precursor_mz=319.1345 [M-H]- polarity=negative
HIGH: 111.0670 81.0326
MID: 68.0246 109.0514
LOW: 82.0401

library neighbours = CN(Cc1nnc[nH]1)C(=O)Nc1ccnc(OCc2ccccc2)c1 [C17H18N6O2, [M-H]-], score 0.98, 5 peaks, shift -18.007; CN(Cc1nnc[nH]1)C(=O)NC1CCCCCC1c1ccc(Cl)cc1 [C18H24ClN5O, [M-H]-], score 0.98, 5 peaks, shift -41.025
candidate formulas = C14H20N6OS (-0.5 ppm), C13H22ClFN4O2 (+0.8 ppm), C14H25O6P (+9.1 ppm); 43 CHNOPSFCl formulas within 10 ppm
formula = C14H20N6OS
rdbe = 8
smiles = CN(Cc1nnc[nH]1)C(=O)Nc1ncc(C2CCCCC2)s1
instrument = Bruker timsTOF Pro 2
collision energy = 60 eV
ccs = 193.3
